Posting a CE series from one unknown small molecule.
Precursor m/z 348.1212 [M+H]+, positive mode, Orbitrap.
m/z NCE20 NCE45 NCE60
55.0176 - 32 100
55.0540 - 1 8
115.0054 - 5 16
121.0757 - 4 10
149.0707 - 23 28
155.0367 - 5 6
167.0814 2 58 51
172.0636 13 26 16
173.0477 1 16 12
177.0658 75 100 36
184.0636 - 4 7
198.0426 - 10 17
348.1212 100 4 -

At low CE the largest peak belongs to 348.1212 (C16H19ClN5O2+); by high CE, 55.0176 (C3H3O+) is largest.
Question: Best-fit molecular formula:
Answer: C16H18ClN5O2
Question: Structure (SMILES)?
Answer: C(C1CN(C(=O)Cn2cnc(C3CC3)cc2=O)C1)n1cc(Cl)cn1
